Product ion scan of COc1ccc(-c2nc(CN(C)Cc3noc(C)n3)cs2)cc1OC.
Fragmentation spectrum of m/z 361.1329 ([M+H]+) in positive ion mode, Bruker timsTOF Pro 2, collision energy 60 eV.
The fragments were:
70.9961  123
120.0449  40
122.0369  95
131.0372  26
148.0405  176
149.0485  200
163.0638  48
164.0716  999
176.0296  44
188.0171  40 C10H6NOS+
190.0331  72 C10H8NOS+
234.0593  60 C12H12NO2S+
